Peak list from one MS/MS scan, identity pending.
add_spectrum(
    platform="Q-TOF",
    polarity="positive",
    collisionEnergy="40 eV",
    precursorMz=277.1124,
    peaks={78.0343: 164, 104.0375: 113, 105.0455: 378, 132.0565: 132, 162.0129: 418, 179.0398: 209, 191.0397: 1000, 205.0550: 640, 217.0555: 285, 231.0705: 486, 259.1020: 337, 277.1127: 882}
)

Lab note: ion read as [M+H]+, so M = 277.1124 - 1.0073 = 276.1051 Da.
Elemental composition C13H16N4OS (+2.3 ppm, RDBE 8), picked from 25 formulas within 10 ppm.
Which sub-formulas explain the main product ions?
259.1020 C13H15N4S+, loss of water (H2O)
231.0705 C11H11N4S+, loss of C2H6O
217.0555 C10H9N4S+, loss of C3H8O
205.0550 C9H9N4S+, loss of C4H8O
191.0397 C8H7N4S+, loss of C5H10O
179.0398 C7H7N4S+, loss of C6H10O
162.0129 C7H4N3S+, loss of C6H13NO
78.0343 C5H4N+, loss of C8H13N3OS
Parts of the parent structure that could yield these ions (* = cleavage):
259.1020 *CC1CCCN(c2nnc(-c3ccccn3)s2)C1
231.0705 *CCCN(C*)c1nnc(-c2ccccn2)s1
179.0398 *N(*)c1nnc(-c2ccccn2)s1
162.0129 *c1nnc(-c2ccccn2)s1
The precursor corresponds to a C13H16N4OS species with structure C1CC(CO)CN(c2nnc(-c3ccccn3)s2)C1.
